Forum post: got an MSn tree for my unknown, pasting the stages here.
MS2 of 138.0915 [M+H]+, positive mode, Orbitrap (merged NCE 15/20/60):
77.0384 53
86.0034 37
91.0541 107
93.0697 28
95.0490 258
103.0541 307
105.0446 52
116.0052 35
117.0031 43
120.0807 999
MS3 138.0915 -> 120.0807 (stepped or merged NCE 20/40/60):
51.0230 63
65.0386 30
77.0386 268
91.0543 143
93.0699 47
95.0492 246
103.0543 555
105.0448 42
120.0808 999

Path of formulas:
C8H12NO+ -(H2O)-> C8H10N+
1. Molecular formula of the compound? C8H11NO
2. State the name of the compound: 2-Amino-1-phenylethanol
3. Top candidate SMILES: c1ccccc1C(O)CN
